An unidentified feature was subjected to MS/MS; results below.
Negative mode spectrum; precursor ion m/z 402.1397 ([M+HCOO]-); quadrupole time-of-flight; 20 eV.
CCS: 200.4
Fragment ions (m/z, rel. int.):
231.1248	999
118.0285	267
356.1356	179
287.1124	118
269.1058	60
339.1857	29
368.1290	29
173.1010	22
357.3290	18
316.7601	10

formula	C15H18F3N5O2
smiles	O=C1CN(C(=O)C2CCN(c3cnccn3)CC2)CN1CC(F)(F)F
